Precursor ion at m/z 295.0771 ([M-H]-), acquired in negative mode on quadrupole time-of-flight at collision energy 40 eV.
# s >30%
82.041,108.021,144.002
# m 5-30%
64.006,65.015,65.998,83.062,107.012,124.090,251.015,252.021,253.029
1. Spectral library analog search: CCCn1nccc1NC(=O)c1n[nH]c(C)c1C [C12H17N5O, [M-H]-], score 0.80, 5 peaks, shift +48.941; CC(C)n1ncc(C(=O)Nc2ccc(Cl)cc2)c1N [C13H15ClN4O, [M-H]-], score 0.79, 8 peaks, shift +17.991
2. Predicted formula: C13H14ClFN4O
3. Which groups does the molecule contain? amide, benzene ring, pyrazole, aryl fluoride, aryl chloride
4. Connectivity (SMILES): CC(C)n1ncc(C(=O)Nc2ccc(F)c(Cl)c2)c1N
5. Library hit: 5-amino-N-(3-chloro-4-fluorophenyl)-1-(propan-2-yl)-1H-pyrazole-4-carboxamide
